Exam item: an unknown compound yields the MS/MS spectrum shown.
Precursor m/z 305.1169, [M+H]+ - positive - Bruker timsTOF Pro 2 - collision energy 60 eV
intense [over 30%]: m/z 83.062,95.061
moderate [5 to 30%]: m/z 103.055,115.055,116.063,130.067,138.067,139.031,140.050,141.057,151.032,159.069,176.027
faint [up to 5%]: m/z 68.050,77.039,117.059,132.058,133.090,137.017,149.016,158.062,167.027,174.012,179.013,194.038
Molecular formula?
C15H17ClN4O
Structure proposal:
Cc1n[nH]cc1CNC(=O)N1CCc2cc(Cl)ccc2C1
